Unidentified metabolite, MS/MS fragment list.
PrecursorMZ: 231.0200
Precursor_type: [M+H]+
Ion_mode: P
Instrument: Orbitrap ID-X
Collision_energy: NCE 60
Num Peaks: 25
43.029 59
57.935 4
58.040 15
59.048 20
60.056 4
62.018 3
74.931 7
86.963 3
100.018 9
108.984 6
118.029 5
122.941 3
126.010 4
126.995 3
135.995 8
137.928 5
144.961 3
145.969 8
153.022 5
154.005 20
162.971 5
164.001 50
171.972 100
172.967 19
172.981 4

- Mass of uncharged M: 230.0126
- Assign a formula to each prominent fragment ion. 171.972 C7H4Cl2N+, 145.969 C6H4Cl2+, 135.995 C7H3ClN+, 108.984 C6H2Cl+, 100.018 C7H2N+, 59.048 CH5N3+, 58.040 CH4N3+, 43.029 CH3N2+
- To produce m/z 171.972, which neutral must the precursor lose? CH5N3
- Anyone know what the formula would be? C8H8Cl2N4
- What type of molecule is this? Benzenoids > Benzene and substituted derivatives > Halobenzenes
- Structure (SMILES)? NC(N)=NN=Cc1c(Cl)cccc1Cl
- Identified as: guanabenz
